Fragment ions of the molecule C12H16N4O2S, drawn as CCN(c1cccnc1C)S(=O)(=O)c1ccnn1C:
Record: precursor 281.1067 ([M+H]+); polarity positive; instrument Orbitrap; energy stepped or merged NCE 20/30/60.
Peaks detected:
93.0569 24 C6H7N+
94.0647 4 C6H8N+
108.0678 7 C6H8N2+
119.0726 3 C8H9N+
121.0756 100 C7H9N2+
135.0914 4 C8H11N2+
136.0991 44 C8H12N2+
281.1069 58 C12H17N4O2S+
